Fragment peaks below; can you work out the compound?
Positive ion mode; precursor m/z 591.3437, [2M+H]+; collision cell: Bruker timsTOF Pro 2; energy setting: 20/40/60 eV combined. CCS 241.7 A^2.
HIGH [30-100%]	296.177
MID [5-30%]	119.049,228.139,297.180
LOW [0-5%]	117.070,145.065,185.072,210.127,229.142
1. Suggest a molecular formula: C18H21N3O
2. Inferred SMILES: O=C(c1cccc(Cn2ccnc2)c1)N1CCCC12CCC2
3. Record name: 5-{3-[(1H-imidazol-1-yl)methyl]benzoyl}-5-azaspiro[3.4]octane
